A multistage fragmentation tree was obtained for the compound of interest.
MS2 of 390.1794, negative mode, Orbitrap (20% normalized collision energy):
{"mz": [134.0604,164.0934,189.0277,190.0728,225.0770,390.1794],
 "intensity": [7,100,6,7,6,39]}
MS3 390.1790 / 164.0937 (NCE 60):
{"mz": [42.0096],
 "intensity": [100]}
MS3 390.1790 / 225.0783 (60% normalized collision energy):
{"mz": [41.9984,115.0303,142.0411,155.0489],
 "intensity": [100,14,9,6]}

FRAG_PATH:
C19H20N9O-, minus C12H10N4O gives C7H10N5-
C19H20N9O-, minus C7H11N5 gives C12H9N4O-
Q: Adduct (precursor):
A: [M-H]-
Q: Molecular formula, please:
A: C19H21N9O
Q: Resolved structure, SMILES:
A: CC1=C(C(=O)Nc2cccc(-c3n[nH]c(C4CC4)n3)c2)C(C)n2nnnc2N1C
